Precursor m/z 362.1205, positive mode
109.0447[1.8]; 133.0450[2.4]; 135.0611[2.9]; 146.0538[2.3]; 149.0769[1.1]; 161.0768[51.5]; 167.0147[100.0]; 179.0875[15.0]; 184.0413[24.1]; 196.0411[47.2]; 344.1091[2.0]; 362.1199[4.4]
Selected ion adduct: [M+H]+. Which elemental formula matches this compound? C19H17F2NO4. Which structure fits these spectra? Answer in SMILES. O=C(O)c1ccc(C(=O)NCC2CCOC2c2ccc(F)cc2)c(F)c1. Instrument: Bruker timsTOF Pro 2. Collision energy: 20 eV. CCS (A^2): 185.4.
